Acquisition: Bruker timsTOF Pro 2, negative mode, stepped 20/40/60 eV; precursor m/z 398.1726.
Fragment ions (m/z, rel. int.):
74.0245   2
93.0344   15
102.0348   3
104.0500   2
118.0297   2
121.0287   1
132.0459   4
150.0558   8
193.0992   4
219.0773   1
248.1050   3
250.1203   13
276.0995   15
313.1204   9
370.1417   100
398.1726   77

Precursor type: [M-H]-. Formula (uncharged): C21H25N3O5. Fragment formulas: 370.1417 C19H20N3O5-; 313.1204 C17H17N2O4-; 276.0995 C13H14N3O4-; 250.1203 C12H16N3O3-; 93.0344 C6H5O-. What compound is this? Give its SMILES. CCOc1ccccc1C(=O)NCC(=O)NC1CCN(C(=O)c2ccco2)CC1.
